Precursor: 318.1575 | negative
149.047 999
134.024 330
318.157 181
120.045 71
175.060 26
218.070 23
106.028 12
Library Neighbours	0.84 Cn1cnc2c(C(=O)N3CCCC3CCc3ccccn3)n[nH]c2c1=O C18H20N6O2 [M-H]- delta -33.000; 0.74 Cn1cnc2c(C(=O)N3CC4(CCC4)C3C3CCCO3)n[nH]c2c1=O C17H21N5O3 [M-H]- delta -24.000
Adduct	[M-H]-
Formula	C15H21N5O3
Fragments	149.047 C6H5N4O-
Smiles	CC(C)C1COCCN(C(=O)c2n[nH]c3c(=O)n(C)cnc23)C1
Name	6-methyl-3-[6-(propan-2-yl)-1,4-oxazepane-4-carbonyl]-1H,6H,7H-pyrazolo[4,3-d]pyrimidin-7-one
Instrument	Bruker timsTOF Pro 2
Collision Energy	40 eV
Ccs	179.9
